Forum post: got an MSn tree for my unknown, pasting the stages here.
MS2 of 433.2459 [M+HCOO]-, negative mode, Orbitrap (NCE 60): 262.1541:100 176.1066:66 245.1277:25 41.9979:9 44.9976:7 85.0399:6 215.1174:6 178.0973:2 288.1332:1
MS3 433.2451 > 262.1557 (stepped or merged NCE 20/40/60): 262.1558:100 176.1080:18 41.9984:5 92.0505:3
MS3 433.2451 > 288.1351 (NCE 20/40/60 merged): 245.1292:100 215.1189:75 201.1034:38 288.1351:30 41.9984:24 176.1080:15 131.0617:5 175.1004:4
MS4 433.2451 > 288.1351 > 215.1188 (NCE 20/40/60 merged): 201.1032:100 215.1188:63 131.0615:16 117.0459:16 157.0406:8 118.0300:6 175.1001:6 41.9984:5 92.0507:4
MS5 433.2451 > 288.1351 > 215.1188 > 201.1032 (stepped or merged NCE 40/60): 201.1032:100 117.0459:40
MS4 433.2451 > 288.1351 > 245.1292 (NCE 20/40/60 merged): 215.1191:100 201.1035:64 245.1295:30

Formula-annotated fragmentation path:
C22H33N4O5- -(C8H13NO3)-> C14H20N3O2-
C22H33N4O5- -(C7H15NO2)-> C15H18N3O3- -(C2H3NO2)-> C13H15N2O- -(CH2)-> C12H13N2O-
C22H33N4O5- -(C7H15NO2)-> C15H18N3O3- -(CHNO)-> C14H17N2O2-
1. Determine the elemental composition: C21H32N4O3
2. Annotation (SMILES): CC(C)(C)C(=O)Nc1ccc(C(=O)NCCNC(=O)NC2CCCCC2)cc1
